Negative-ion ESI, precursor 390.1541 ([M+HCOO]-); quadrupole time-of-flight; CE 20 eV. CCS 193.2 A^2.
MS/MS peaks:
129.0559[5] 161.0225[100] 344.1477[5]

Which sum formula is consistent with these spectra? C17H22F3NO3. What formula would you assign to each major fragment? 344.1477 C17H21F3NO3-, 161.0225 C7H4F3O-. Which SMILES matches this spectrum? CCC(CNC(=O)C1CCOCC1)Oc1cccc(C(F)(F)F)c1. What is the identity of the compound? N-{2-[3-(trifluoromethyl)phenoxy]butyl}oxane-4-carboxamide.
